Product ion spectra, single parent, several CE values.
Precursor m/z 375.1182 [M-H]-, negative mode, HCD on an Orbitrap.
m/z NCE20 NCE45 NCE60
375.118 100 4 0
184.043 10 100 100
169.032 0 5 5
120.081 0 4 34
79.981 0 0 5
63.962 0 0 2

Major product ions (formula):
120.081 C8H10N-
MolecularFormula:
C19H21FN2O3S
Which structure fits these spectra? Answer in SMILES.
Cc1ccc(S(=O)(=O)NCC2CC(=O)N(c3ccc(F)cc3)C2)cc1C
